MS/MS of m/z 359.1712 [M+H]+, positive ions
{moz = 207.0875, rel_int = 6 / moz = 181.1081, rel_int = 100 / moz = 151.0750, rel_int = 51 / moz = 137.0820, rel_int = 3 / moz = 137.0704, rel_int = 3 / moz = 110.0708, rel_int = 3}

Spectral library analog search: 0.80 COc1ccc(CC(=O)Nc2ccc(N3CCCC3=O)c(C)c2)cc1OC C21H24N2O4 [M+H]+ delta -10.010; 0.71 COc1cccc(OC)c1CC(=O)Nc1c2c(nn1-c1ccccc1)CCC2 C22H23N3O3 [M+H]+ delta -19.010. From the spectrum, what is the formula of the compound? C18H22N4O4. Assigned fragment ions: 207.0875 C9H11N4O2+; 181.1081 C8H13N4O+; 151.0750 C9H11O2+; 137.0820 C6H9N4+. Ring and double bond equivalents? 10. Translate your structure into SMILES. COc1ccc(CC(=O)Nc2cc(N3CCOCC3)ncn2)cc1OC. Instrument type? Orbitrap ID-X. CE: NCE 60.
